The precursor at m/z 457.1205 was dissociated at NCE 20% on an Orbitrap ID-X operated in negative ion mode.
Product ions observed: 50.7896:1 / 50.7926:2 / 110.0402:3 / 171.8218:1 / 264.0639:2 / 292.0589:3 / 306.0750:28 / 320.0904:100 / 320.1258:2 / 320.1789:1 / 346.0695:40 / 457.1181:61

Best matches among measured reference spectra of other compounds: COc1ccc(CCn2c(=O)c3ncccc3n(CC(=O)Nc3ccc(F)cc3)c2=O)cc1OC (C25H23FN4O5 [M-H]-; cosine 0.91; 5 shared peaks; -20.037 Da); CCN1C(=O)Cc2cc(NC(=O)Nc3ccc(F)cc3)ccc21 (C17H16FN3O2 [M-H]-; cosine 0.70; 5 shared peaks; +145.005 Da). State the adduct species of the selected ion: [M-H]-. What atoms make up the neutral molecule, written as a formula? C26H19FN2O5. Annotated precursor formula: C26H18FN2O5-. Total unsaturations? 18. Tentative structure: O=C(Cn1cc(C(=O)c2ccccc2)c(=O)c2cc3c(cc21)OCCO3)Nc1ccc(F)cc1.
